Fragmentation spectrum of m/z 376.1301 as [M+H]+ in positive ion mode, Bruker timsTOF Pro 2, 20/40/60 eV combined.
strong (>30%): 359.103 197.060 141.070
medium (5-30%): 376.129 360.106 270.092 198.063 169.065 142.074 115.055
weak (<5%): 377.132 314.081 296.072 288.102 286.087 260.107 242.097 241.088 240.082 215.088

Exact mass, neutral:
375.1219
Precursor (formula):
C21H18N3O4+
Major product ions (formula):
359.103 C21H15N2O4+; 288.102 C19H14NO2+; 286.087 C19H12NO2+; 270.092 C19H12NO+; 242.097 C18H12N+; 197.060 C13H9O2+; 169.065 C12H9O+; 141.070 C11H9+
Which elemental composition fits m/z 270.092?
C19H12NO+
Which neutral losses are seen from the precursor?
H3N (ammonia) to 359.103
Identify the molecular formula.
C21H17N3O4
rdbe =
15
Detected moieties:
amide, benzene ring
Resolved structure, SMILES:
NC(=O)c1cc(NC(=O)c2cccc(Oc3ccccc3)c2)cc(C(N)=O)c1
